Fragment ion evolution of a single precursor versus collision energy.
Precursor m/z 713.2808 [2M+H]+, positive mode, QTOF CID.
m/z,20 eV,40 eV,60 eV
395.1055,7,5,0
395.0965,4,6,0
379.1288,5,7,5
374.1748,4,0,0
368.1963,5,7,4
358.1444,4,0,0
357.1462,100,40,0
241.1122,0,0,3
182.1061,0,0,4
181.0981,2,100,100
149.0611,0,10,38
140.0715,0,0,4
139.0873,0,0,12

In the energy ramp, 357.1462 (C19H21N2O5+) starts as the base peak and 181.0981 (C9H13N2O2+) ends as it.
Fragments: 357.1462 C19H21N2O5+; 181.0981 C9H13N2O2+; 149.0611 C9H9O2+; 139.0873 C7H11N2O+
Formula: C19H20N2O5
Smiles: c1cc(CC(=O)Nc2cc(NC(C)=O)ccc2OC)cc2c1OCCO2
